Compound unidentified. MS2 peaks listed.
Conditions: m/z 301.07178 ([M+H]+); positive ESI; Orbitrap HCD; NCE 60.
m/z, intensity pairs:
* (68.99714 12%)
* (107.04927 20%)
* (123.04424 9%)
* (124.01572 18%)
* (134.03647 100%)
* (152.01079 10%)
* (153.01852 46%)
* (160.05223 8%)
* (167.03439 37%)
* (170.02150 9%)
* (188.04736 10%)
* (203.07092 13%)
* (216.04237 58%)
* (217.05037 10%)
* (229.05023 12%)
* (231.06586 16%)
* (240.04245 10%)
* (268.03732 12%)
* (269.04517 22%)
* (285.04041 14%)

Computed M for [M+H]+: 301.07178 - 1.0073 = 300.0645
Got 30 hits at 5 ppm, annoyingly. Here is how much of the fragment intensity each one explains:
C9H12N6O4S +1.4 ppm, 94%
C16H12O6 +3.7 ppm, 100%
C14H14F2O3S +4.4 ppm, 100%
Tie-break: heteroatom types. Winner C16H12O6 (+3.7 ppm, RDBE 11); runner-up C14H14F2O3S needs more element kinds.
My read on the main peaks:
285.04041 C15H9O6+, loss of CH4
269.04517 C15H9O5+, loss of methanol (CH4O)
268.03732 C15H8O5+, loss of CH5O
240.04245 C14H8O4+, loss of C2H5O2
153.01852 C7H5O4+, loss of C9H8O2; flavonoid A-ring RDA ion (1,3A+)
134.03647 C8H6O2+, loss of C8H7O4
Q: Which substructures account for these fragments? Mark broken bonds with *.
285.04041 *Oc1cc(O)cc2occ(-c3ccc(O)cc3O)c(=O)c12
269.04517 *c1cc(O)cc2occ(-c3ccc(O)cc3O)c(=O)c12
268.03732 *c1cc(O)cc2occ(-c3ccc(O)cc3O)c(=O)c12
Predicted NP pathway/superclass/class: Shikimates and Phenylpropanoids; Isoflavonoids
Identification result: Barpisoflavone A (C16H12O6) with SMILES COc1cc(O)cc2occ(-c3ccc(O)cc3O)c(=O)c12.
